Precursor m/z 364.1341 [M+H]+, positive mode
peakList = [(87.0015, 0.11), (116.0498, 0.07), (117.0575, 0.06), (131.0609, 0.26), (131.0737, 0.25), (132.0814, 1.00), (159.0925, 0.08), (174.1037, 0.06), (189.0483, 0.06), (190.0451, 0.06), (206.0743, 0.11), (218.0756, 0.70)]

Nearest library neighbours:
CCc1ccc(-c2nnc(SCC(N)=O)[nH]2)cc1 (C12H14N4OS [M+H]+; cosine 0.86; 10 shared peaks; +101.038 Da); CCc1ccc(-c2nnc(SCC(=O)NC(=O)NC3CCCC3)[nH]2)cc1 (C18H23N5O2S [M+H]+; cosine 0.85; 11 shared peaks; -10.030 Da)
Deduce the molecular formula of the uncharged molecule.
C18H17N7S
What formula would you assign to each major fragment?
218.0756 C11H12N3S+, 206.0743 C10H12N3S+, 190.0451 C9H8N3S+
Output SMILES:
CCc1ccc(-c2nc(SCc3nnnn3-c3ccccc3)n[nH]2)cc1
Instrument:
Bruker timsTOF Pro 2
Collision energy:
40 eV
Collision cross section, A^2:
191.0
